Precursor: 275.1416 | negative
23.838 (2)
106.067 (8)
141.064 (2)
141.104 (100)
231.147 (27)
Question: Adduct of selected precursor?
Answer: [M-H]-
Question: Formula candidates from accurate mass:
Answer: C13H17FN6 (-3.6 ppm), C15H20F4 (-4.5 ppm), C15H20N2O3 (+5.4 ppm), C10H21ClN6O (+8.5 ppm); 14 CHNOPSFCl formulas within 10 ppm
Question: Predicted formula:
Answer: C15H20N2O3
Question: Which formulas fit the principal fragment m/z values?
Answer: 141.104 C7H13N2O-; 106.067 C7H8N-
Question: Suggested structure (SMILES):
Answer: Cc1ccc(NC(=O)C2CCCCN2C)cc1C(=O)O
Question: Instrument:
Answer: Bruker timsTOF Pro 2
Question: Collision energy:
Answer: 40 eV
Question: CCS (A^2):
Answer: 179.4
